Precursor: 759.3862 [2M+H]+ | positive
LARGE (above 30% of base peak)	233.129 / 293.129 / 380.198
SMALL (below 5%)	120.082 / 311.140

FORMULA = C22H25N3O3
FRAGMENTS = 380.198 C22H26N3O3+, 293.129 C18H17N2O2+, 233.129 C13H17N2O2+, 120.082 C8H10N+
SMILES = Cc1ccc(C(=O)N2CCOCC2)cc1NCC(=O)N1CCc2ccccc21
NAME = 1-(2,3-dihydro-1H-indol-1-yl)-2-{[2-methyl-5-(morpholine-4-carbonyl)phenyl]amino}ethan-1-one
INSTRUMENT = Bruker timsTOF Pro 2
COLLISION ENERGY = stepped 20/40/60 eV
CCS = 271.1
